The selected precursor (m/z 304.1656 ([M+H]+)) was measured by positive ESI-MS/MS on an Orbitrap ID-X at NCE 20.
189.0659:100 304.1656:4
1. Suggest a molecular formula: C16H21N3O3
2. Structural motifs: amide; urea; benzene ring
3. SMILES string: CC1CCOCCN1C(=O)c1ccc(N2CCNC2=O)cc1
